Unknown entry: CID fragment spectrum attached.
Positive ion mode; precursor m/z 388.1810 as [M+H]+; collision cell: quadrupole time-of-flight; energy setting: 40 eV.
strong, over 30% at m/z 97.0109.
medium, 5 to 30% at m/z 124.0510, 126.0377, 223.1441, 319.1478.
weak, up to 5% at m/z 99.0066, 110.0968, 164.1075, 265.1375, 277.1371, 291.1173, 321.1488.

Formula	C19H25N5O2S
Smiles	CC(=O)N(Cc1ccsc1)C1CC12CCN(C(=O)CCn1cncn1)CC2
